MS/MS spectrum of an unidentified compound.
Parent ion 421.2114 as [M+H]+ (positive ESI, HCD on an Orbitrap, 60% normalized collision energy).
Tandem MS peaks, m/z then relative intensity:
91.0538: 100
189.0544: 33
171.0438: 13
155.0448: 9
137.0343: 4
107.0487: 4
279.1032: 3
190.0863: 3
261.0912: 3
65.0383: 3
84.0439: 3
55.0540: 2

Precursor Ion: C25H29N2O4+
Fragments: 189.0544 C11H9O3+, 155.0448 C6H7N2O3+, 91.0538 C7H7+
Formula: C25H28N2O4
Groups: ester, urea, benzene ring
Smiles: CC1=C(C(=O)OC2CCCC2C)C(c2ccccc2OCc2ccccc2)NC(=O)N1
